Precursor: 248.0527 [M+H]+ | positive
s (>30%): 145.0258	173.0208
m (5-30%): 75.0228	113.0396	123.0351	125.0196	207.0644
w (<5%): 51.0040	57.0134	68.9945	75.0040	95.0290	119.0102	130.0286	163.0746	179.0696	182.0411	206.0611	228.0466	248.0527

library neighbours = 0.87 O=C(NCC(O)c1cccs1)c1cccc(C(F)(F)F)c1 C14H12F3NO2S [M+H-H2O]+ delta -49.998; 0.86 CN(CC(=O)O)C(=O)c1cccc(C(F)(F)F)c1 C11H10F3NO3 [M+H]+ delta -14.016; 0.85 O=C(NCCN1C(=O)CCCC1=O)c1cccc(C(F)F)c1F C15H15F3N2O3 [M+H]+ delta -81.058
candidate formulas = C7H13Cl2F2N3 (-0.1 ppm), C10H8F3NO3 (-0.8 ppm), C6H7F2N7S (+1.0 ppm), C8H13N3O2S2 (+2.0 ppm), C5H9ClF3N5O (+2.6 ppm); 13 CHNOPSFCl formulas within 5 ppm
formula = C10H8F3NO3
precursor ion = C10H9F3NO3+
fragments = 182.0411 C9H6F2NO+; 173.0208 C8H4F3O+; 145.0258 C7H4F3+; 125.0196 C7H3F2+; 75.0228 C6H3+
neutral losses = C2H5NO2 (glycine) to 173.0208
groups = carboxylic acid, amide, benzene ring, trifluoromethyl
smiles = O=C(O)CNC(=O)c1ccccc1C(F)(F)F
instrument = Orbitrap ID-X, MSn scans merged into one pseudo-MS2
collision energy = merged NCE 15/20/40/60
